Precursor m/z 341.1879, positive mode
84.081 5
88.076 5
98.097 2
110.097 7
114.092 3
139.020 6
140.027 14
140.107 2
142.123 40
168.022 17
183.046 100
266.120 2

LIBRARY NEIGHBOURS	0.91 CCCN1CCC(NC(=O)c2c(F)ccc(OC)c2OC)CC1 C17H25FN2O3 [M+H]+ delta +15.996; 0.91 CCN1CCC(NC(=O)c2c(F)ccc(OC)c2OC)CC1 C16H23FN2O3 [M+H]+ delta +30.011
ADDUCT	[M+H]+
CANDIDATE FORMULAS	C17H25FN2O4 (+2.3 ppm), C20H24F4 (-2.3 ppm), C17H25F5O (-5.7 ppm); 42 CHNOPSFCl formulas within 10 ppm
FORMULA	C17H25FN2O4
PRECURSOR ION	C17H26FN2O4+
DIAGNOSTIC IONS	84.081 = tetrahydropyridinium (piperidine type)
RDBE	6
SMILES	COCCN1CCC(NC(=O)c2c(F)ccc(OC)c2OC)CC1
NAME	6-fluoro-2,3-dimethoxy-N-[1-(2-methoxyethyl)piperidin-4-yl]benzamide
INSTRUMENT	Bruker timsTOF Pro 2
COLLISION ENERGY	40 eV
CCS	176.8
